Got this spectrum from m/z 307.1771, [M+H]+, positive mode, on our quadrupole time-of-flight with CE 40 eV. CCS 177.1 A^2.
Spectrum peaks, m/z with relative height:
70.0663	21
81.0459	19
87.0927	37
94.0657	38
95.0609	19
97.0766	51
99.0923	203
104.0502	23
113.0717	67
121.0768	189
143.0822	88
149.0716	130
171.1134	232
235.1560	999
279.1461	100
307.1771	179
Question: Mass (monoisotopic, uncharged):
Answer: 306.1692
Question: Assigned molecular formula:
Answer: C15H22N4O3
Question: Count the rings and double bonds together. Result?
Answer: 7
Question: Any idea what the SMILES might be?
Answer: CCOC(=O)N1CCN(C(=O)C2CCc3cncn3C2)CC1
